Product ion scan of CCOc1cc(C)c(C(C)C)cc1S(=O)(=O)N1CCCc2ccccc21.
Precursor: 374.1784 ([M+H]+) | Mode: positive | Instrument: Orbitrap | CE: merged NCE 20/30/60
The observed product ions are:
m/z 104.049 ... 6 [C7H6N+] / 105.069 ... 2 [C8H9+] / 118.065 ... 3 [C8H8N+] / 132.080 ... 44 [C9H10N+] / 133.088 ... 100 [C9H11N+] / 147.067 ... 2 / 148.075 ... 12 / 196.043 ... 20 [C9H10NO2S+] / 197.063 ... 3 [C10H13O2S+] / 214.053 ... 2 [C9H12NO3S+] / 374.179 ... 5 [C21H28NO3S+].
